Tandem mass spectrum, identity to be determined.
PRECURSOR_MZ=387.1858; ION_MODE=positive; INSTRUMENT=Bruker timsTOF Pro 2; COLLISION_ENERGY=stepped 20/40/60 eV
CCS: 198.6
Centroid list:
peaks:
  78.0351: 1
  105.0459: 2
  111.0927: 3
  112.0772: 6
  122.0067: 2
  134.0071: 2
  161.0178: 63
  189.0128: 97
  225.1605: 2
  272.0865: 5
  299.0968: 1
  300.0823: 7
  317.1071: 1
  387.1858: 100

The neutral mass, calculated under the [M+H]+ assumption, is 387.1858 - 1.0073 = 386.1785 Da.
Elemental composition C20H26N4O2S (+2.3 ppm, RDBE 10), picked from 90 formulas within 10 ppm.
Annotated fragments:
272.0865 C14H14N3OS+, loss of C6H13NO
189.0128 C9H5N2OS+, loss of C11H22N2O
161.0178 C8H5N2S+, loss of C12H22N2O2
112.0772 C6H10NO+, loss of C14H17N3OS
111.0927 C6H11N2+, loss of C14H16N2O2S
Result: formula C20H26N4O2S, SMILES CC(C)C(C)NC(=O)C1CCN(C(=O)c2cnc(-c3ccccn3)s2)CC1
